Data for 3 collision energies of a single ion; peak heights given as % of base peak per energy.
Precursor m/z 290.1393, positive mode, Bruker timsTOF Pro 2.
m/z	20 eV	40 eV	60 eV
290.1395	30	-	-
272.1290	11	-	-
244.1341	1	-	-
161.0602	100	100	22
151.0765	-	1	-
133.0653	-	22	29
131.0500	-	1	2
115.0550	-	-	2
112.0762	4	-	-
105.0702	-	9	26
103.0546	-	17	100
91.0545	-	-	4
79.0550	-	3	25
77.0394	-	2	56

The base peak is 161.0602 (C10H9O2+) when the collision energy is low and 103.0546 (C8H7+) when it is high.
How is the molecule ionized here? [M+H]+. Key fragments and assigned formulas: 272.1290 C16H18NO3+; 161.0602 C10H9O2+; 133.0653 C9H9O+; 105.0702 C8H9+; 103.0546 C8H7+; 79.0550 C6H7+; 77.0394 C6H5+. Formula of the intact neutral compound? C16H19NO4. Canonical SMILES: O=C(O)C1CCCN(C(=O)c2ccc3c(c2)CCOC3)C1.
